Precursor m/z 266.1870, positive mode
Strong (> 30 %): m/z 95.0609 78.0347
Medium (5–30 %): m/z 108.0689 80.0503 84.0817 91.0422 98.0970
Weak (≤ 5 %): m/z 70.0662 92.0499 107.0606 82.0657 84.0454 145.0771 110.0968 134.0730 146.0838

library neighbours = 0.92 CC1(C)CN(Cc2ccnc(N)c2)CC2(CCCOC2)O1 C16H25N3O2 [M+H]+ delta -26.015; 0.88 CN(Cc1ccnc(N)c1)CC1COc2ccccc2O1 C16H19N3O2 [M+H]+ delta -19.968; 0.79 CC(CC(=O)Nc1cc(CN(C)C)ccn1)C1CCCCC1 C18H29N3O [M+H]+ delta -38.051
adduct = [M+H]+
formula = C14H23N3O2
fragments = 108.0689 C6H8N2+; 95.0609 C5H7N2+; 78.0347 C5H4N+
rdbe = 5
groups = methoxy; tertiary amine; pyridine; morpholine
smiles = COCC1CN(Cc2ccnc(N)c2)CC(C)(C)O1
instrument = Bruker timsTOF Pro 2
collision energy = 60 eV
ccs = 172.9
